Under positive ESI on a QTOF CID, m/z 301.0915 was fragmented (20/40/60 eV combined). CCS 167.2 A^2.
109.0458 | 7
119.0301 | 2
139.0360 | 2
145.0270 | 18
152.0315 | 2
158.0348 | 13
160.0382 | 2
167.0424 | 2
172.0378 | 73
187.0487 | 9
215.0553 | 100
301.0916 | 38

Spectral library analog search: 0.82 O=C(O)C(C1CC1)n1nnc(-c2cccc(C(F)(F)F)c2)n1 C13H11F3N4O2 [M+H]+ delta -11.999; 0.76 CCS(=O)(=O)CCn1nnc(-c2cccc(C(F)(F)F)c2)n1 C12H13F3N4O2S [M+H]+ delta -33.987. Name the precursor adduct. [M+H]+. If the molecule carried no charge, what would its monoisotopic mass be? 300.0834. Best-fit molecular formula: C12H11F3N4O2. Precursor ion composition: C12H12F3N4O2+. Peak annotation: 215.0553 C10H7N4O2+, 145.0270 C7H4F3+. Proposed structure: CCC(C(=O)O)n1nnc(-c2cccc(C(F)(F)F)c2)n1. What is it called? 2-{5-[3-(trifluoromethyl)phenyl]-2H-1,2,3,4-tetrazol-2-yl}butanoic acid.
